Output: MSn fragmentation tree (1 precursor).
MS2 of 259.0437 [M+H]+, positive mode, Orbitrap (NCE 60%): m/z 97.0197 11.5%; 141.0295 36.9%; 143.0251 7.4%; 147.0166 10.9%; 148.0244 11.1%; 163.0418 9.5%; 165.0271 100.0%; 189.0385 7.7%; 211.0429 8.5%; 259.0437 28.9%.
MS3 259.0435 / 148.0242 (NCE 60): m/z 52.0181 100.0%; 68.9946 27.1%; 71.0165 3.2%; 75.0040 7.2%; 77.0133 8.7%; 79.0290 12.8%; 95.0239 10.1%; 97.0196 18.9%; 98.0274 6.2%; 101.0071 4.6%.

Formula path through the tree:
C9H6F3N4O2+, minus C4H3N2O2 gives C5H3F3N2+
FORMULA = C9H5F3N4O2
SMILES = c1cnc(-n2ccc(C(=O)O)n2)nc1C(F)(F)F
